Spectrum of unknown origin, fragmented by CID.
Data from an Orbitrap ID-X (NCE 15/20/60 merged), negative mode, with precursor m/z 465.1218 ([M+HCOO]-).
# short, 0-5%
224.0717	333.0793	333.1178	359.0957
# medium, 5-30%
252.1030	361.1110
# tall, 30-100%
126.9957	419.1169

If [M+HCOO]- is correct, the neutral compound is 465.1218 - 44.9982 = 420.1236 Da.
112 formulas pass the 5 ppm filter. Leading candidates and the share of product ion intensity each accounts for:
C23H21N2O4P -0.7 ppm, 100%
C24H21ClN2O3 -1.1 ppm, 100%
C12H15F3N10O4 +1.5 ppm, 100%
C18H16N10OS +1.6 ppm, 100%
The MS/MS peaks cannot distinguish C24H21ClN2O3 from C23H21N2O4P. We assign C24H21ClN2O3 (-1.1 ppm error, RDBE 15).
The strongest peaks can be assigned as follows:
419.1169 C24H20ClN2O3-, loss of formic acid from the adduct (CH2O2)
361.1110 C22H18ClN2O-, loss of C3H4O4
333.0793 C20H14ClN2O-, loss of C5H8O4
252.1030 C16H14NO2-, loss of C9H8ClNO3
126.9957 C6H4ClO-, loss of C19H18N2O4
The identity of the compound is O=C(COc1ccc(Cl)cc1)Nc1ccc2c(c1)N(C(=O)c1ccccc1)CCC2, formula C24H21ClN2O3.
